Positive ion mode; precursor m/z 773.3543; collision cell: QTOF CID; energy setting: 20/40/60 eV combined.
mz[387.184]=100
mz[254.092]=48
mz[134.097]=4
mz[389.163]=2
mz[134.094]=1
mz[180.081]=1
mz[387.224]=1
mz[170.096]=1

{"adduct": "[2M+H]+", "formula": "C23H22N4O2", "fragments": "254.092 C14H12N3O2+, 134.097 C9H12N+", "smiles": "CC1Cc2ccccc2N1C(=O)c1cc(C(=O)N2c3ccccc3CC2C)[nH]n1", "name": "2-methyl-1-[5-(2-methyl-2,3-dihydro-1H-indole-1-carbonyl)-1H-pyrazole-3-carbonyl]-2,3-dihydro-1H-indole"}
